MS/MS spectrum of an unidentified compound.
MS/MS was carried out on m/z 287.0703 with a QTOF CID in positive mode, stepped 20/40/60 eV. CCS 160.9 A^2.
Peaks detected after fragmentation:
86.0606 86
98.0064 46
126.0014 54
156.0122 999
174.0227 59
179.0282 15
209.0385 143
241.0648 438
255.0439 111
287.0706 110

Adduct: [M+H]+
Neutral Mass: 286.0623
Formula: C11H14N2O5S
Smiles: COCc1nc(C(=O)N2CCOCC2C(=O)O)cs1
Name: 4-[2-(methoxymethyl)-1,3-thiazole-4-carbonyl]morpholine-3-carboxylic acid
